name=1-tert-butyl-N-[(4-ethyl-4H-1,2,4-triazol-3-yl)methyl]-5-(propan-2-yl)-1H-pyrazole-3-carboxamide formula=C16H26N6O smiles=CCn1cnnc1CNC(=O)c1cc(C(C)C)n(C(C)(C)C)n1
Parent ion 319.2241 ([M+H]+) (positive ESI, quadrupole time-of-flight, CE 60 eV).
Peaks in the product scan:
70.0411 5 C2H4N3+
82.0412 4 C3H4N3+
94.0534 6 C5H6N2+
98.0725 29 C4H8N3+
110.0722 18 C5H8N3+
122.0483 13
127.0987 6 C5H11N4+
137.0719 100 C7H9N2O+
